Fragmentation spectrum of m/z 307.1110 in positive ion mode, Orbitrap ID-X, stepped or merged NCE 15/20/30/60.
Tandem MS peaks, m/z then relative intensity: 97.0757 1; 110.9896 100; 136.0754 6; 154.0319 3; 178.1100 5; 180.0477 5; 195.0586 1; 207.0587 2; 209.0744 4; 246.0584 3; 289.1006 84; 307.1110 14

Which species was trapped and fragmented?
[M+H]+
Neutral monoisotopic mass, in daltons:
306.1038
Calculated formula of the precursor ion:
C15H19N2O3S+
Fragment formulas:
289.1006 C15H17N2O2S+, 180.0477 C9H10NOS+, 178.1100 C10H14N2O+, 136.0754 C8H10NO+, 110.9896 C5H3OS+
Neutral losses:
H2O (water) to 289.1006
What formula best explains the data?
C15H18N2O3S
List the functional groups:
amide; alcohol; tertiary amine; piperazine; furan; thiophene
Write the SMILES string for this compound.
c1(C(=O)N2CCN(CC(O)c3ccco3)CC2)cccs1
